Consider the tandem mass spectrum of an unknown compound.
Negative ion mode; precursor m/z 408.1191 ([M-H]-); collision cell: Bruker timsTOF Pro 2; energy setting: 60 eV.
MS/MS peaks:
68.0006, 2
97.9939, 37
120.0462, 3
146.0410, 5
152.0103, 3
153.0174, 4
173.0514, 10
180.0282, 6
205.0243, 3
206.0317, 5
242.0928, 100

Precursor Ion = C22H19FN3O2S-
Fragments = 206.0317 C10H7FN2S-, 97.9939 C3H2N2S-
Formula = C22H20FN3O2S
Rdbe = 14
Groups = amide; benzene ring; pyrrolidine; thiazole; aryl fluoride
Smiles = O=C(Nc1ncc(Cc2ccc(F)cc2)s1)C1CCCN1C(=O)c1ccccc1
